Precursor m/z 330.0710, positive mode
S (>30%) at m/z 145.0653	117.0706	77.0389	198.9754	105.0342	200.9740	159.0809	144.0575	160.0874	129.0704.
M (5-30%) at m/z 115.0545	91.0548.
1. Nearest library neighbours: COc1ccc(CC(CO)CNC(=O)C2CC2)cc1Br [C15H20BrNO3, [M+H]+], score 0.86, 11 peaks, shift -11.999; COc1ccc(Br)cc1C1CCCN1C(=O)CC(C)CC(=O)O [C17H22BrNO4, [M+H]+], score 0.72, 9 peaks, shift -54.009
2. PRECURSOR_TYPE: [M+H]+
3. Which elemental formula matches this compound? C14H20BrNO3
4. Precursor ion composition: C14H21BrNO3+
5. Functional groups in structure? amide, alcohol, methoxy, benzene ring, aryl bromide
6. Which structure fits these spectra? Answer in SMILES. CCC(=O)NCC(CO)Cc1ccc(OC)c(Br)c1
7. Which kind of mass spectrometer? Bruker timsTOF Pro 2
8. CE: 60 eV
9. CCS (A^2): 164.3
